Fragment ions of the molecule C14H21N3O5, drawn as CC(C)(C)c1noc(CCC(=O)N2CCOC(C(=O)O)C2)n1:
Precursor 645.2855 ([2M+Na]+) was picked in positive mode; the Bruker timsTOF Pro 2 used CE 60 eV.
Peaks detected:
over 30%: [334.1370 [C14H21N3NaO5+]]
5 to 30%: [154.0444, 236.0432, 236.0523]
up to 5%: [237.0502 [C10H9N2O5+]]
Ion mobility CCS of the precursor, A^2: 237.6
